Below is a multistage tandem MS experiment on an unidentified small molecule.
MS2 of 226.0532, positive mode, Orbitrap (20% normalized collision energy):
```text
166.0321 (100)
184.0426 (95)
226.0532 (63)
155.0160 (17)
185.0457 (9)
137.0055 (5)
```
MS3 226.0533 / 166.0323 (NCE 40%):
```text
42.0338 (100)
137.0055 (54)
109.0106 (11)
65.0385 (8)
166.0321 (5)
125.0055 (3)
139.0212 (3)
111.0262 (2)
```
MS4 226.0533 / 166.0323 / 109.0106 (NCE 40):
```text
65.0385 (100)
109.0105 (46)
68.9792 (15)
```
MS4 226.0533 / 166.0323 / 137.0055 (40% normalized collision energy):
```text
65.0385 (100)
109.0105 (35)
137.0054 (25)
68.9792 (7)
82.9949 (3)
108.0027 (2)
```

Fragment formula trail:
C10H12NO3S+, minus C2H4O2 gives C8H8NOS+, minus C2H3NO gives C6H5S+
C10H12NO3S+, minus C2H4O2 gives C8H8NOS+, minus CH3N gives C7H5OS+
ADDUCT: [M+H]+
FORMULA: C10H11NO3S
SMILES: CC(=O)N1CCc2sc(C(=O)O)cc2C1
